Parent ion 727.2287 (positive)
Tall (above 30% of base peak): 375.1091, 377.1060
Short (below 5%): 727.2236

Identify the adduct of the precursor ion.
[2M+Na]+
Formula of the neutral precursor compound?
C17H21ClN2O4
Instrument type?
Bruker timsTOF Pro 2
Collision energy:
stepped 20/40/60 eV
CCS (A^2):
261.6
